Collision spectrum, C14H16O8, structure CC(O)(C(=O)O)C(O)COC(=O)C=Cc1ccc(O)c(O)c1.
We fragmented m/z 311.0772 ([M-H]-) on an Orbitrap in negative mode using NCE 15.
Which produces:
> 149.0455[100]
> 179.0349[23]
> 311.0759[14]
> 135.0452[4]
